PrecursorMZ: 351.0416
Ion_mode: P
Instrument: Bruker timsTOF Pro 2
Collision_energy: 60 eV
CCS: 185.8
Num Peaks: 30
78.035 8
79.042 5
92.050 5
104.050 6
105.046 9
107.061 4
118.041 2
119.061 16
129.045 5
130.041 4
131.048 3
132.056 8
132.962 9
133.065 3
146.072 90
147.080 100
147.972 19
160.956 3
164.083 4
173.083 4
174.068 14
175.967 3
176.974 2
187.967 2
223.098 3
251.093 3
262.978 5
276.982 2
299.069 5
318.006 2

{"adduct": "[M+H]+", "candidate_formulas": "C15H12Cl2N4O2 (+1.7 ppm), C13H16ClFN2O2S2 (+5.0 ppm), C12H9F3N2O7 (-5.3 ppm); 144 CHNOPSFCl formulas within 10 ppm", "formula": "C15H12Cl2N4O2", "fragments": "299.069 C15H12ClN4O+, 173.083 C9H9N4+, 147.972 C5H4Cl2N+, 146.072 C8H8N3+, 132.962 C5H3Cl2+, 132.056 C7H6N3+, 130.041 C7H4N3+, 129.045 C8H5N2+", "groups": "amide; phenol; benzene ring; pyridine; pyrazole; aryl chloride", "smiles": "Cc1nn(C)c2ncc(C(=O)Nc3cc(Cl)c(Cl)cc3O)cc12"}
